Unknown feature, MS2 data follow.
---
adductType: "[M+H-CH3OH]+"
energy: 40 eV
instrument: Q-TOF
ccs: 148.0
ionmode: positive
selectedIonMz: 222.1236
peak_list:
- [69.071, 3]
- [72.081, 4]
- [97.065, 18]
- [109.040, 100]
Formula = C12H19N3O3
Smiles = CCC(C)(CC(=O)OC)NC(=O)c1cc(C)n[nH]1
